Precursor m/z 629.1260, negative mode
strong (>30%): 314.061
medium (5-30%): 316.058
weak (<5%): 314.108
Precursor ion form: [2M-H]-. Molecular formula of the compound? C14H15ClFNO4. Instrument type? Bruker timsTOF Pro 2. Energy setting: 20 eV. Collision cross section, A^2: 234.2.
